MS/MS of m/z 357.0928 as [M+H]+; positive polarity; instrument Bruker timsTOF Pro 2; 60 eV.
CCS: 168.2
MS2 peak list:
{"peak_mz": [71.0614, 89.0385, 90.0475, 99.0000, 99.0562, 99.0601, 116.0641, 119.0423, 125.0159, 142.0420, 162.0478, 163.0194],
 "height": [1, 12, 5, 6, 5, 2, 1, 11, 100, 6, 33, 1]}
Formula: C15H15ClF2N4O2
Smiles: O=C(Cc1cccc(Cl)c1)N1CCn2c(nn(CC(F)F)c2=O)C1
